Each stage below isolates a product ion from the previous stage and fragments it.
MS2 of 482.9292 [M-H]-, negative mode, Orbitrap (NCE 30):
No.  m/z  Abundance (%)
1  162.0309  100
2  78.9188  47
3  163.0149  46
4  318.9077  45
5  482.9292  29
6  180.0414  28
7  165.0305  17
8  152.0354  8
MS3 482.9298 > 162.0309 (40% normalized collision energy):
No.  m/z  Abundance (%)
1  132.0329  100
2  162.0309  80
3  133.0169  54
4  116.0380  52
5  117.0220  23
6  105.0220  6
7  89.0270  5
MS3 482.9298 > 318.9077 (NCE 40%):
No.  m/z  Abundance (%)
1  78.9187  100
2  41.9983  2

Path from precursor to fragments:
C16H13Br2N4O4- -(C9H9Br2NO2)-> C7H4N3O2-
C16H13Br2N4O4- -(C7H4N2O3)-> C9H9Br2N2O-
Formula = C16H14Br2N4O4
Smiles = C(=O)(CNc1cc(Br)c(C)c(Br)c1)NN=Cc1cc([N+](=O)[O-])ccc1O
Name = L67
